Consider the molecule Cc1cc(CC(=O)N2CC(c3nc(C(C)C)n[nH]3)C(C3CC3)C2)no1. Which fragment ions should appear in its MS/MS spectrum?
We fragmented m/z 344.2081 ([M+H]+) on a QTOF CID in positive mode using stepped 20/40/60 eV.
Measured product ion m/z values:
96.047; 58 | 110.097; 53 | 112.088; 92 | 124.040; 178 | 138.103; 63 | 150.103; 103 | 162.103; 43 | 164.119; 30 | 176.119; 34 | 177.124; 22 | 178.135; 45 | 190.135; 36 | 192.150; 430 | 204.150; 32 | 221.177; 1000 | 344.209; 917
